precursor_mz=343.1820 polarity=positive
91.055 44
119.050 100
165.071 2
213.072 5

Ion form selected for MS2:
[M+H]+
Neutral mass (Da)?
342.1744
Candidate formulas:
C20H23FN2O2 (+1.1 ppm), C14H29Cl2FN4 (-1.8 ppm), C10H21F3N8O2 (+2.2 ppm), C12H27FN4O4S (+3.0 ppm), C12H22N8O4 (-4.9 ppm); 43 CHNOPSFCl formulas within 10 ppm
Which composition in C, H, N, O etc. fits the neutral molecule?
C20H23FN2O2
Determine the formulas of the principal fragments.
91.055 C7H7+
Hallmark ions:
91.055 = benzyl/tropylium
Structural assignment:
c1(C2CC(O)CN2C(=O)c2cccc(CN(C)C)c2)ccc(F)cc1
Instrument:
Bruker timsTOF Pro 2
Which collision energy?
40 eV
CCS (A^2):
176.5
